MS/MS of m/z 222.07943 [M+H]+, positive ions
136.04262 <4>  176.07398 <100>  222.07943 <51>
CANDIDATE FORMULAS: C8H15NO4S (-0.1 ppm), C6H9F2N5O2 (-1.3 ppm), C7H13FN3O2P (-3.6 ppm), C9H8FN5O (+3.9 ppm), C8H13ClFN3O (-4.4 ppm); 6 CHNOPSFCl formulas within 5 ppm
FORMULA: C8H15NO4S
FRAGMENTS: 176.07398 C7H14NO2S+; 136.04262 C4H10NO2S+
NEUTRAL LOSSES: CH2O2 (formic acid (or H2O + CO)) to 176.07398
SMILES: CC(C)(C(=O)O)N1CCS(=O)(=O)CC1
INSTRUMENT: Orbitrap ID-X
COLLISION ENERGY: 20% (normalized)
